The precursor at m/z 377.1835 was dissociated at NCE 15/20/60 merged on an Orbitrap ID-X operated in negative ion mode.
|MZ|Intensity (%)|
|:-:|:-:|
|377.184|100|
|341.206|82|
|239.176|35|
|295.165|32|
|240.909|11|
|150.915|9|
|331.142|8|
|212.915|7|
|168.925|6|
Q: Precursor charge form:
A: [M+Cl]-
Q: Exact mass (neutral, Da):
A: 342.2155
Q: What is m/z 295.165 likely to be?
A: C15H23N2O4-
Q: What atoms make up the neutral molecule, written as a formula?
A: C17H30N2O5
Q: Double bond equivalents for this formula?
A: 4
Q: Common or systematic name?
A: Aloxistatin
Q: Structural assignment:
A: CCOC(=O)C1OC1C(=O)NC(CC(C)C)C(=O)NCCC(C)C
